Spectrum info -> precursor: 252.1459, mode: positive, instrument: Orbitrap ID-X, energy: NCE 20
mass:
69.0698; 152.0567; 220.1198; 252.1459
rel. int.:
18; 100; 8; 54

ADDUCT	[M+H]+
FORMULA	C11H17N5O2
FRAGMENTS	220.1198 C10H14N5O+, 152.0567 C5H6N5O+, 69.0698 C5H9+
SMILES	COC(C)(C)CCn1cnc2c(nnn2C)c1=O
